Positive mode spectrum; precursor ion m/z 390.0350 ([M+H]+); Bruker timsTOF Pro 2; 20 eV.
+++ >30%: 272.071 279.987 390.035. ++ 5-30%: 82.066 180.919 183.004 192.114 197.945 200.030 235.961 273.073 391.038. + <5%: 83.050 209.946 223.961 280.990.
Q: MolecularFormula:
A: C14H16ClN3O4S2
Q: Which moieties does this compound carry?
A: sulfonamide; thiophene; aryl chloride
Q: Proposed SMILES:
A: O=S(=O)(NCC1CCC(c2nc(C3CC3)no2)O1)c1ccc(Cl)s1
